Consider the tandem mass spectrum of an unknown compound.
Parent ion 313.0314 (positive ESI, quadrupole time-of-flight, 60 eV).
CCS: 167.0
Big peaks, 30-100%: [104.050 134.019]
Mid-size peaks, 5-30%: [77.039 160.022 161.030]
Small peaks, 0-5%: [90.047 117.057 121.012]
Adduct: [M+H]+
Neutral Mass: 312.0238
Precursor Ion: C12H13N2O4S2+
Fragments: 161.030 C9H7NS+; 160.022 C9H6NS+; 77.039 C6H5+
Diagnostic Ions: 77.039 = phenyl
Formula: C12H12N2O4S2
Rdbe: 8
Groups: carboxylic acid; sulfonamide; benzene ring; thiazole
Smiles: CC(NS(=O)(=O)c1csc(-c2ccccc2)n1)C(=O)O
